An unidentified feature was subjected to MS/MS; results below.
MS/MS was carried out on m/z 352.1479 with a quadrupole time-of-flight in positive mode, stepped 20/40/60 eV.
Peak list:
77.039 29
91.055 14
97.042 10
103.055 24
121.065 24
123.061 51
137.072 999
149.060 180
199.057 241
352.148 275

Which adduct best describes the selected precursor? [M+H]+. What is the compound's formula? C17H19F2N3O3. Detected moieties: amide; benzene ring; pyrazole. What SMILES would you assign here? Cc1cc(C(=O)NCc2cc3n(n2)CCCO3)cc(C)c1OC(F)F.
